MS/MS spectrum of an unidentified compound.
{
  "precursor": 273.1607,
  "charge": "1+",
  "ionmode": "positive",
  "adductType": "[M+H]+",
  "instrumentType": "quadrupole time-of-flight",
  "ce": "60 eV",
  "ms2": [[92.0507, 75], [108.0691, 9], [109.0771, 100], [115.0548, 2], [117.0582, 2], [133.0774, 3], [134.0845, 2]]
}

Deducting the [M+H]+ adduct from the precursor gives 273.1607 - 1.0073 = 272.1534 Da.
Entry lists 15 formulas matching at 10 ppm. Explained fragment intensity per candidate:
C9H20N8S +1.0 ppm, 99%
C16H20N2O2 +3.5 ppm, 100%
C11H18F2N6 -9.8 ppm, 99%
Fragment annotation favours C16H20N2O2, with a +3.5 ppm error and RDBE of 8.
Interpretation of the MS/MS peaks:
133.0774 C8H9N2+, loss of C8H12O2
109.0771 C6H9N2+, loss of C10H12O2
108.0691 C6H8N2+, loss of C10H13O2
92.0507 C6H6N+, loss of C10H15NO2
Pretty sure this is N-(3-cyclopropaneamidophenyl)cyclopentanecarboxamide, C16H20N2O2, SMILES O=C(Nc1cccc(NC(=O)C2CC2)c1)C1CCCC1.
